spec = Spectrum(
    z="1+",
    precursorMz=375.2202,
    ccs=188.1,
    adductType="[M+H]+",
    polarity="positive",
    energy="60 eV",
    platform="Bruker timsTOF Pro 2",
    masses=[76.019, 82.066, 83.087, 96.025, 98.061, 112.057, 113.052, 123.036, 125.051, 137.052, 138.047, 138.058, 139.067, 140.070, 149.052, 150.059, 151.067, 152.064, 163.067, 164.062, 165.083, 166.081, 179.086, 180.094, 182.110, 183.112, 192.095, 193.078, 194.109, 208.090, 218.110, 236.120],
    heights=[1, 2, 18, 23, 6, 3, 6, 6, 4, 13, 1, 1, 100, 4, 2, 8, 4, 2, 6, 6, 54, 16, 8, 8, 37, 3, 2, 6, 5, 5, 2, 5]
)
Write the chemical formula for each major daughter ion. 182.110 C9H13FN3+, 180.094 C9H11FN3+, 165.083 C9H10FN2+, 150.059 C8H7FN2+, 139.067 C7H8FN2+, 137.052 C7H6FN2+, 96.025 C5H3FN+, 83.087 C6H11+. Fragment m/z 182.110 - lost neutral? C11H15NO2. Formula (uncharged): C20H27FN4O2. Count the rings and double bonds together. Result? 9. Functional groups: amide; pyridine; piperazine; aryl fluoride. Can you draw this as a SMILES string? O=C(C1CN(C(=O)C2CCCCC2)C1)N1CCN(c2ccc(F)cn2)CC1.
